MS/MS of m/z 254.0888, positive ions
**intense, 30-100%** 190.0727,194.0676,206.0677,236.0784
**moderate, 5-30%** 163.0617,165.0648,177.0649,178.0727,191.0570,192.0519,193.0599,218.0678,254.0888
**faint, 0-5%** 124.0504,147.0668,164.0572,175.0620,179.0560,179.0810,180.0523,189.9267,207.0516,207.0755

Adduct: [M+H]+
Formula: C9H11N5O4
Class: Organoheterocyclic compounds > Pteridines and derivatives > Pterins and derivatives
Name: neopterin
Smiles: Nc1nc(=O)c2nc(C(O)C(O)CO)cnc2[nH]1
Instrument: Orbitrap ID-X
Collision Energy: NCE 30
